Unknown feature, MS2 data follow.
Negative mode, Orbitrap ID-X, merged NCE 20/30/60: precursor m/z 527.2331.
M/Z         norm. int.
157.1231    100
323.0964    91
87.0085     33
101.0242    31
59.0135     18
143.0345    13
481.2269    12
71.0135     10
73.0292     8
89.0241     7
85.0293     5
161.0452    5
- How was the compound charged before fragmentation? [M+HCOO]-
- what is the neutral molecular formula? C21H38O12
- Please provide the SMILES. CC(C)CCCCCC(=O)OCC1OC(OC2OC(CO)C(O)C(O)C2O)C(O)C(O)C1O
